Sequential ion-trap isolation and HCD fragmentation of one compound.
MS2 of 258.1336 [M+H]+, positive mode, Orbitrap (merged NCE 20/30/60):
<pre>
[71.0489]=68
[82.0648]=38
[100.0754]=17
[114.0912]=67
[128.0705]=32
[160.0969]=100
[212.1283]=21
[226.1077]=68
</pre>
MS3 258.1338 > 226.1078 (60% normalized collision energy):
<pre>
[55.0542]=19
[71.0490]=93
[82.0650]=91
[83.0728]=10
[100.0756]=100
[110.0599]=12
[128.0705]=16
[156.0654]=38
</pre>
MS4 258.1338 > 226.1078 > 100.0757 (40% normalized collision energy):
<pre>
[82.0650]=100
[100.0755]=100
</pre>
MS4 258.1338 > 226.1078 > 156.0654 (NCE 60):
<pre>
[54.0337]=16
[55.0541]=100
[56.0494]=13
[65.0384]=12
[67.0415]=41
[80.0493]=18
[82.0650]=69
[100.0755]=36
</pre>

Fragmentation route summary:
C12H20NO5+ -(CH4O)-> C11H16NO4+ -(C6H6O3)-> C5H10NO+
C12H20NO5+ -(CH4O)-> C11H16NO4+ -(C4H6O)-> C7H10NO3+
{"formula": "C12H19NO5", "smiles": "COCC1(C(=O)O)CCCN1C(=O)C1CCCO1"}
